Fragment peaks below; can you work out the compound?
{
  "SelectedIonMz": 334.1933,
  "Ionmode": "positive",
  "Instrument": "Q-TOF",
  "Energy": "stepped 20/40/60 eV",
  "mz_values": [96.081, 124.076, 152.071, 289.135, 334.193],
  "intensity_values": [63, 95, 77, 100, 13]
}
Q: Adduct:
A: [M+H]+
Q: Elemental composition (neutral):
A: C18H24FN3O2
Q: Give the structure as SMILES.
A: CCCc1nc(C)c(C(=O)NCC(c2cccc(F)c2)N(C)C)o1
